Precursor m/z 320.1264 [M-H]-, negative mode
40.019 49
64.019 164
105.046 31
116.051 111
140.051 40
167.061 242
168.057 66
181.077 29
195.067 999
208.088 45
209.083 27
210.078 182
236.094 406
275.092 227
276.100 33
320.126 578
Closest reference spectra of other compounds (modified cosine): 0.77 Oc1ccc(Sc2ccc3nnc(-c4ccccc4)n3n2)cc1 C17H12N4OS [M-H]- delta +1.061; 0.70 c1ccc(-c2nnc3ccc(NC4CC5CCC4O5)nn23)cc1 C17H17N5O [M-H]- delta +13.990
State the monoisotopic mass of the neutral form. 321.1338
Which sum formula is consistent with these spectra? C16H15N7O
What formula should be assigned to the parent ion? C16H14N7O-
Please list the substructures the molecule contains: alcohol, benzene ring, pyrazole
What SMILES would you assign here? OCCn1cc(Nc2ccc3nnc(-c4ccccc4)n3n2)cn1
Instrument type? Orbitrap ID-X, MSn scans merged into one pseudo-MS2
CE: NCE 20/40/45/60 merged
